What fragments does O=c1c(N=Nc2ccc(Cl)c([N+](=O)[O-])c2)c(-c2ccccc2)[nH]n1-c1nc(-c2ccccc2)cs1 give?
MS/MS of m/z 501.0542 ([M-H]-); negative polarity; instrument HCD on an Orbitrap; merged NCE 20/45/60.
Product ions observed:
133.0113|3
149.9987|11
151.9906|3
155.9855|4 [C6H3ClNO2-]
160.0223|10 [C9H6NS-]
165.9936|2
174.0254|10
195.9915|19
288.0480|7
303.0707|3
473.0482|2
501.0520|100 [C24H14ClN6O3S-]
